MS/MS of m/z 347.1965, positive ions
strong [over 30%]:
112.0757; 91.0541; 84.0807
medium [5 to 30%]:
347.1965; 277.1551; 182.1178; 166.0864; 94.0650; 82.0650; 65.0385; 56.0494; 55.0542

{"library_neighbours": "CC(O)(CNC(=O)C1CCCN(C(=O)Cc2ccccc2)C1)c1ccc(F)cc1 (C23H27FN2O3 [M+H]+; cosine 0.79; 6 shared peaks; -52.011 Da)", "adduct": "[M+H]+", "candidate_formulas": "C19H26N2O4 (-0.1 ppm), C10H28FN6O4P (-0.4 ppm), C15H30F3O3P (+2.2 ppm), C12H23F5N6 (-3.5 ppm), C9H28Cl2N10 (+4.8 ppm); 23 CHNOPSFCl formulas within 5 ppm", "formula": "C19H26N2O4", "fragments": "112.0757 C6H10NO+, 91.0541 C7H7+, 84.0807 C5H10N+", "groups": "carboxylic acid, amide, benzene ring, piperidine", "smiles": "CC(C)C(=O)N1CCC(C(=O)N(CC(=O)O)Cc2ccccc2)CC1", "instrument": "Orbitrap ID-X, MSn scans merged into one pseudo-MS2", "collision_energy": "merged NCE 20/30/40/60"}
